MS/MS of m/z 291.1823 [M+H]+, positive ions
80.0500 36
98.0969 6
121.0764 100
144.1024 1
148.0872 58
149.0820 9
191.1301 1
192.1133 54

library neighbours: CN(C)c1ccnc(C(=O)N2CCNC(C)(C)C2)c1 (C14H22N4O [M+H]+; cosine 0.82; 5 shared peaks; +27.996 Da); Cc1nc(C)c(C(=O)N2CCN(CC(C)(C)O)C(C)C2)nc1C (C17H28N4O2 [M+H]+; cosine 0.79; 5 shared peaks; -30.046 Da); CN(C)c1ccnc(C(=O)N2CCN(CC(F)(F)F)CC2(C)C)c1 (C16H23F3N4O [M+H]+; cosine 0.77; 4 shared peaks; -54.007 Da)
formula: C15H22N4O2
precursor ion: C15H23N4O2+
name: 3-(propan-2-yl)-4-(3,5,6-trimethylpyrazine-2-carbonyl)piperazin-2-one
smiles: c1(C)nc(C(=O)N2CCNC(=O)C2C(C)C)c(C)nc1C
instrument: Bruker timsTOF Pro 2
collision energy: 40 eV
ccs: 166.0
